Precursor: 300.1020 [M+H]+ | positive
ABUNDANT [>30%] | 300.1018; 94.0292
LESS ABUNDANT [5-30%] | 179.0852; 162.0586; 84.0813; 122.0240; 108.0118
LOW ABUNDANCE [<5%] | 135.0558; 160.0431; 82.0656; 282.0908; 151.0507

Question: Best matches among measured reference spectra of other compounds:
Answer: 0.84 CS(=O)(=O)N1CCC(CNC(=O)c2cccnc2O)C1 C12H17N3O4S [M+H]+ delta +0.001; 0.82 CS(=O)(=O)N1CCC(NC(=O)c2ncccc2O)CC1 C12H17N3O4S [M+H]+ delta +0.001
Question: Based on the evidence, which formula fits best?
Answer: C12H17N3O4S
Question: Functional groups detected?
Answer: amide; sulfonamide; pyridine; pyrrolidine
Question: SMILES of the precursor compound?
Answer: CS(=O)(=O)N1CCC(CNC(=O)c2ncccc2O)C1
Question: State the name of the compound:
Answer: 3-hydroxy-N-[(1-methanesulfonylpyrrolidin-3-yl)methyl]pyridine-2-carboxamide
Question: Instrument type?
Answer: Bruker timsTOF Pro 2
Question: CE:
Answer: stepped 20/40/60 eV
Question: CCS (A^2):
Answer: 159.6
